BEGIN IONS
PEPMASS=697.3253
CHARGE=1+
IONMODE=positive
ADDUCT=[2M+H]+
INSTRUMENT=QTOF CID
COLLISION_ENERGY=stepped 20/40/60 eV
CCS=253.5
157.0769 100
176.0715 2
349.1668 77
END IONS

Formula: C20H20N4O2
Smiles: O=C(NCc1ccc(-n2cccn2)cc1)c1cc2c([nH]c1=O)CCCC2
Name: 2-oxo-N-{[4-(1H-pyrazol-1-yl)phenyl]methyl}-1,2,5,6,7,8-hexahydroquinoline-3-carboxamide
